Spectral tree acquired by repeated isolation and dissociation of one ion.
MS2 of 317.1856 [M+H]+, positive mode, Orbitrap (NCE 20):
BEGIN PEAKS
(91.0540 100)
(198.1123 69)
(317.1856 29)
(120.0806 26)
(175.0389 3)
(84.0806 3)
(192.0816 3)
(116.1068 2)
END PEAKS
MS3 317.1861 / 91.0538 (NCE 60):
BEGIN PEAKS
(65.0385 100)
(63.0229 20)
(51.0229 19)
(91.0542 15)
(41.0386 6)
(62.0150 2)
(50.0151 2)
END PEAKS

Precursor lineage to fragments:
C18H25N2O3+, minus C11H18N2O3 gives C7H7+
{"formula": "C18H24N2O3", "smiles": "COC1CCCN(C(=O)C2CC(=O)N(Cc3ccccc3)C2)C1"}
